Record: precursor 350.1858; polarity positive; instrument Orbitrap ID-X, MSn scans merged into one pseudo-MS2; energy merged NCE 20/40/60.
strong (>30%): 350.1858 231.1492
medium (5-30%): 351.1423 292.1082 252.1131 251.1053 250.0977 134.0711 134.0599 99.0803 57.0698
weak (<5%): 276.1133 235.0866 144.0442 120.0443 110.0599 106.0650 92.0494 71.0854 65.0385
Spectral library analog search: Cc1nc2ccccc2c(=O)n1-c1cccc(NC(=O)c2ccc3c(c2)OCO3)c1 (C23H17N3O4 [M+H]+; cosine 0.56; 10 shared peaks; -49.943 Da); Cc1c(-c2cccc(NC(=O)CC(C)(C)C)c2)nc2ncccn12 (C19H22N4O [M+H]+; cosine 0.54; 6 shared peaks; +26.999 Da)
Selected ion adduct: [M+H]+
State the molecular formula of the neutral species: C21H23N3O2
Write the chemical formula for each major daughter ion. 252.1131 C15H14N3O+, 250.0977 C15H12N3O+, 134.0599 C8H8NO+, 99.0803 C6H11O+, 57.0698 C4H9+
What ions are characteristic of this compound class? 57.0698 = butyl cation
Report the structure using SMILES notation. C(C(=O)Nc1cccc(-n2c(C)nc3ccccc3c2=O)c1)C(C)(C)C
